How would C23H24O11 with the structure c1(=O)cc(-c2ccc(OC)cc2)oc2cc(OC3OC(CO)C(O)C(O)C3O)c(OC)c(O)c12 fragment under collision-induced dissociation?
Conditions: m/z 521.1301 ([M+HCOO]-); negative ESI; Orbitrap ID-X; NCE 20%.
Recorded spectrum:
#Peak m/z|RA|Annotation
44.998|0.04|CHO2-
313.071|1.00|C17H13O6-
475.124|0.77|C23H23O11-
